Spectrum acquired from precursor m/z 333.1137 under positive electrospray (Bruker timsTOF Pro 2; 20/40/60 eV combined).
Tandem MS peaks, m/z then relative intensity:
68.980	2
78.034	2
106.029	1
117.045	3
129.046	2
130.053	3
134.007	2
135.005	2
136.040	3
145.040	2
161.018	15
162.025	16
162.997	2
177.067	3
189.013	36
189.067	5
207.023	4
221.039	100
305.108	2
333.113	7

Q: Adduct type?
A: [M+H]+
Q: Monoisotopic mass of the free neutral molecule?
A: 332.1055
Q: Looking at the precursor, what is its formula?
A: C14H17N6O2S+
Q: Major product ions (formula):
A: 221.039 C10H9N2O2S+; 189.013 C9H5N2OS+; 162.025 C8H6N2S+
Q: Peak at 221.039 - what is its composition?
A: C10H9N2O2S+
Q: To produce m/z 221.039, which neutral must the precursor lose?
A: C4H8N4
Q: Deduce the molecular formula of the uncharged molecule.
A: C14H16N6O2S
Q: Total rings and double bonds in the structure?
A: 10
Q: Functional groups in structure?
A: ester, methoxy, thioether, pyridine, imidazole
Q: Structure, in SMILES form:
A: COC(=O)c1cccn2cc(CSc3nnnn3C(C)C)nc12
